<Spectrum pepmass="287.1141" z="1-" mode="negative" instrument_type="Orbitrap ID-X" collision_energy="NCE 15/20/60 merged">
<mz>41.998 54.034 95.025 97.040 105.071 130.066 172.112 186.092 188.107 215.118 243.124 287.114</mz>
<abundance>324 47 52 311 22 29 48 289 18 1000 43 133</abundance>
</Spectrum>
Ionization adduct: [M-H]-
Neutral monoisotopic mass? 288.1222
What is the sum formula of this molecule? C14H16N4O3
The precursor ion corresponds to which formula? C14H15N4O3-
Assign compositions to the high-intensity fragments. 243.124 C13H15N4O-; 95.025 C4H3N2O-; 41.998 CNO-
What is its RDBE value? 9
Which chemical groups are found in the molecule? carboxylic acid, amide, benzene ring
Can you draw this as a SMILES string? Cc1cccc(C)c1CNC(=O)c1cn(CC(=O)O)nn1
